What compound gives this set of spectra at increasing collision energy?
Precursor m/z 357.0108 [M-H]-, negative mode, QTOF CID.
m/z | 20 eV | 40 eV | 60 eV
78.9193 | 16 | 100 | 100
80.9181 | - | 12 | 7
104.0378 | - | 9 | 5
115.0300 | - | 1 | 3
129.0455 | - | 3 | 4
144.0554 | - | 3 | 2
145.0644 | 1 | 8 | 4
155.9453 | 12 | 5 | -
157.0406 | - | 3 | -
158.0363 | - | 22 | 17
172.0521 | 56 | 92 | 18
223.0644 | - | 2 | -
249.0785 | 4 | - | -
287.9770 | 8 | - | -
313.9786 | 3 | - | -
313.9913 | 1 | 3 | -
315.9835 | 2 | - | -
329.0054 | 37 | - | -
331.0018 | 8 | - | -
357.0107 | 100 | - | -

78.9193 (Br-) becomes the base peak at high energy, while 357.0107 (C14H10BrN6O-) holds that role at low energy.
{"fragments": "155.9453 C5H3BrN-, 78.9193 Br-", "formula": "C14H11BrN6O", "name": "5-bromo-N-[3-(5-methyl-1H-1,2,3,4-tetrazol-1-yl)phenyl]pyridine-3-carboxamide", "smiles": "Cc1nnnn1-c1cccc(NC(=O)c2cncc(Br)c2)c1"}
